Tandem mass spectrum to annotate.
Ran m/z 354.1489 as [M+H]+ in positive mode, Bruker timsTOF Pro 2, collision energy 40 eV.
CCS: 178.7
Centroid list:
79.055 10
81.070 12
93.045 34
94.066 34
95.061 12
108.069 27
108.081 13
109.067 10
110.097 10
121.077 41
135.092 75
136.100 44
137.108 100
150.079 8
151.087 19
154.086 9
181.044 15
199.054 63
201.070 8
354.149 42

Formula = C16H23N3O4S
Smiles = c1(S(=O)(=O)N2CC(C(=O)O)C(C3CC3)C2)c2c(nn1C)CCCC2
